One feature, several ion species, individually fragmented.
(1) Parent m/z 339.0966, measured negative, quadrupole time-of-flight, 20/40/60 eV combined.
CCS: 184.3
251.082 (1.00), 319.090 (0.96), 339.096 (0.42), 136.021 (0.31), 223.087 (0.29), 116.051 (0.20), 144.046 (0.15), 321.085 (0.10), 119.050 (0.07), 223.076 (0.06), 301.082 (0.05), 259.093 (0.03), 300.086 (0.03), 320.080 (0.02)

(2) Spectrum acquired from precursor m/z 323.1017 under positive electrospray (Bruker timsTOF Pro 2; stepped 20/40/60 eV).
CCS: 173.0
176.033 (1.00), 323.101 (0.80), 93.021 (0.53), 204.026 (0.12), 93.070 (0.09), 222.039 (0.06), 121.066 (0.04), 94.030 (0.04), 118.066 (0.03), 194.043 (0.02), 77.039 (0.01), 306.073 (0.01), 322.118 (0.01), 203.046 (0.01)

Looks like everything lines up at 340.1039 from 339.0966 as [M-H]-; 340.1050 from 323.1017 as [M+H-H2O]+ neutral.
formula	C16H15F3N2O3
fragments	from the [M+H-H2O]+ precursor, 176.033 C7H5F3NO+; 118.066 C8H8N+; 93.070 C7H9+; 93.021 C5H3NO+
smiles	OCc1ccccc1CNC(=O)c1cccc(OCC(F)(F)F)n1
